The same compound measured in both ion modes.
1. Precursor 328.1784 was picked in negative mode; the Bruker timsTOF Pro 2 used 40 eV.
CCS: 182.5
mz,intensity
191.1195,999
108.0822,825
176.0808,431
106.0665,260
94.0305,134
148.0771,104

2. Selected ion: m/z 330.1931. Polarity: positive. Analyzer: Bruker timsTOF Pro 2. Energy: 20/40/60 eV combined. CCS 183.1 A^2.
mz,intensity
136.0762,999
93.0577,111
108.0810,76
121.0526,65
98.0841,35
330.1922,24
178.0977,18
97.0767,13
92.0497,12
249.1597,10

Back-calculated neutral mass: 329.1857 from 328.1784 as [M-H]-, 329.1858 from 330.1931 as [M+H]+.
Candidate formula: C17H23N5O2. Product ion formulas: from the [M+H]+ precursor, 136.0762 C8H10NO+, 108.0810 C7H10N+, 98.0841 C5H10N2+, 93.0577 C6H7N+. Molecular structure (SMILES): CCc1c(C(=O)NC2CCC(=O)NC2c2ccnn2C)ccn1C.
